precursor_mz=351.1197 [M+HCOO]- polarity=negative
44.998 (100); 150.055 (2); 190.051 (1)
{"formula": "C15H18N2O5", "precursor_ion": "C16H19N2O7-", "smiles": "COc1ccc(CNC(=O)N2CC3CC2C(=O)O3)cc1OC", "instrument": "Orbitrap ID-X", "collision_energy": "NCE 60%"}
